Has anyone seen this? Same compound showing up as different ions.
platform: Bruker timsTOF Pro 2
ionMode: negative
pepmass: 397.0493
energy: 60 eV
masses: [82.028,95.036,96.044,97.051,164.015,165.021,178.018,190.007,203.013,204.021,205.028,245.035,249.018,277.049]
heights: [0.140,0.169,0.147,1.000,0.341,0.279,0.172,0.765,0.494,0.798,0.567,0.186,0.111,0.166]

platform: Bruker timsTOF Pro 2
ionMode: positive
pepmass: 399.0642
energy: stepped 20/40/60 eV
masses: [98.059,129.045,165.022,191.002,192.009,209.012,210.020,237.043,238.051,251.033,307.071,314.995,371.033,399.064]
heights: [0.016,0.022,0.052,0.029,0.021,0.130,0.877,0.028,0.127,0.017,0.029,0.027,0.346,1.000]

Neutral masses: 398.0566 from 397.0493 as [M-H]-; 398.0569 from 399.0642 as [M+H]+.
- Candidate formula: C14H15ClN6O4S
- Dominant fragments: from the [M+H]+ precursor, 371.033 C12H12ClN6O4S+; 209.012 C9H6ClN2O2+
- Proposed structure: CCOC(=O)c1c(Cl)c2ncc(S(=O)(=O)Nc3ncnn3C)cc2n1C
